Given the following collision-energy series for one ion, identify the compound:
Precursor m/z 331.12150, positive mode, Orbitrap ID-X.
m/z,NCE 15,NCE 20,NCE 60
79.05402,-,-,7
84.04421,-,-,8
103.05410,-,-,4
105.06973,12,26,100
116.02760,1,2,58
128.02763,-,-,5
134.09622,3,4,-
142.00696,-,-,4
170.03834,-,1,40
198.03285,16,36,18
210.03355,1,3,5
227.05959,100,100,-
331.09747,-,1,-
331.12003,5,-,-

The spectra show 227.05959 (C8H11N4O2S+) as the strongest signal at low energy, with 105.06973 (C8H9+) taking its place at high energy.
Adduct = [M+H]+
Formula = C16H18N4O2S
Smiles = Cc1nnc(NC(=O)C2CC(=O)N(C(C)c3ccccc3)C2)s1
